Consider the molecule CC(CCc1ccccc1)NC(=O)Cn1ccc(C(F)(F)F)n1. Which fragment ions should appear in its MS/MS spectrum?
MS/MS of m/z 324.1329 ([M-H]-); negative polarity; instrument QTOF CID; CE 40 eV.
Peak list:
- tall (> 30 %): 129.0271 [C5H3F2N2-]
- medium (5–30 %): 68.9966 [CF3-], 82.0105, 89.0150 [C5HN2-], 109.0212 [C5H2FN2-], 135.0175 [C4H2F3N2-]
Collision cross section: 178.1
